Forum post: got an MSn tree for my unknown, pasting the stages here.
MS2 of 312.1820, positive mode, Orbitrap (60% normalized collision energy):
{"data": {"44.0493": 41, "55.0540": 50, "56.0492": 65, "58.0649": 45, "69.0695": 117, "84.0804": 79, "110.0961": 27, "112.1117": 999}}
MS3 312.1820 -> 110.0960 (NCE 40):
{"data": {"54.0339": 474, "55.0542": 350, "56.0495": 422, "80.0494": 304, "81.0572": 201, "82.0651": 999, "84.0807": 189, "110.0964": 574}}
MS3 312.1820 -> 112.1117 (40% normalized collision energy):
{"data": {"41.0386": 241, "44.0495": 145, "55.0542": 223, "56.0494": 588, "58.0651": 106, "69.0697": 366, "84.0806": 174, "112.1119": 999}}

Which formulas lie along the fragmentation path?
C17H22N5O+ -(C10H10N4O)-> C7H12N+
C17H22N5O+ -(C10H8N4O)-> C7H14N+
Adduct	[M+H]+
Formula	C17H21N5O
Smiles	c12ccccc1n(CCN1CCCCC1)nc2-c1noc(C)n1
Name	3-(5-METHYL-1,2,4-OXADIAZOL-3-YL)-1-[2-(PIPERIDIN-1-YL)ETHYL]-1H-INDAZOLE
